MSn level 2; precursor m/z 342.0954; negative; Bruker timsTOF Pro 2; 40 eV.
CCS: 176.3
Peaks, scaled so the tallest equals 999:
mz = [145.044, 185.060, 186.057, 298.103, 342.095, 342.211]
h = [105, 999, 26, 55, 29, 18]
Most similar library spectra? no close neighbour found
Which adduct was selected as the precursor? [M-H]-
Give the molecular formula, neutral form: C16H16F3NO4
Precursor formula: C16H15F3NO4-
Fragment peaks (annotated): 185.060 C12H9O2-; 145.044 C10H6F-
Which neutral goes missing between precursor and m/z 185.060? C4H6F3NO2
What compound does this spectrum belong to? 4-{1-[3-(trifluoromethyl)phenyl]cyclopropanecarbonyl}morpholine-2-carboxylic acid
Identify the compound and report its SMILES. O=C(O)C1CN(C(=O)C2(c3cccc(C(F)(F)F)c3)CC2)CCO1
